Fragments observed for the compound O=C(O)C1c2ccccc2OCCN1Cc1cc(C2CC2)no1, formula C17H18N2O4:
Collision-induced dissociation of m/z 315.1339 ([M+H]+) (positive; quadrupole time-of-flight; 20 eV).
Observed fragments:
[122.0598]=4(C7H8NO+)  [163.0868]=3(C9H11N2O+)  [165.1021]=22(C9H13N2O+)  [178.0864]=2(C10H12NO2+)  [206.0811]=11(C11H12NO3+)  [269.1284]=100(C16H17N2O2+)  [315.1337]=45(C17H19N2O4+)
Collision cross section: 172.7
